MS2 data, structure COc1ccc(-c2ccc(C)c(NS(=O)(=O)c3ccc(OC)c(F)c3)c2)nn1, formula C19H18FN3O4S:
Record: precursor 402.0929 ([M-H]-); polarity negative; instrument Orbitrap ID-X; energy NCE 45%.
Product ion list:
{"mz": [95.0294, 110.0166, 111.0240, 123.0441, 125.0397, 126.0111, 173.9779, 189.0011, 265.0768, 308.0818, 323.1049], "intensity": [22, 5, 7, 18, 29, 49, 18, 100, 5, 10, 9]}
